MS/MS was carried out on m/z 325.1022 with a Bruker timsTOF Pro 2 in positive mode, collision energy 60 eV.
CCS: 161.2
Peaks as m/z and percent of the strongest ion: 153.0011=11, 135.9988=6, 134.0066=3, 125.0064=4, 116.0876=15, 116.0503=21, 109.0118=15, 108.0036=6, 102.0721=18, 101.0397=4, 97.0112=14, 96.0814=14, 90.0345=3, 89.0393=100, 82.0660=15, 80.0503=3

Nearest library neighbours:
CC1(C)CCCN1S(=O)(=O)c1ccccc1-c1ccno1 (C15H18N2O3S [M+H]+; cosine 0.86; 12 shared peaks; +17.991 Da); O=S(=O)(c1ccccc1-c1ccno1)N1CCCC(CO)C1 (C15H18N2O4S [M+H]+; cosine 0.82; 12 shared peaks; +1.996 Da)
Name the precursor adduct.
[M+H]+
Neutral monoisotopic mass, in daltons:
324.0944
Possible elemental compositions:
C9H17ClN6O5 (+0.1 ppm), C8H17FN8OS2 (-0.5 ppm), C15H17FN2O3S (+1.6 ppm), C11H16N8S2 (+3.1 ppm); 75 CHNOPSFCl formulas within 10 ppm
Candidate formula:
C15H17FN2O3S
Predicted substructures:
sulfonamide; benzene ring; piperidine
Candidate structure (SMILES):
CC1(F)CCCN(S(=O)(=O)c2ccccc2-c2ccno2)C1
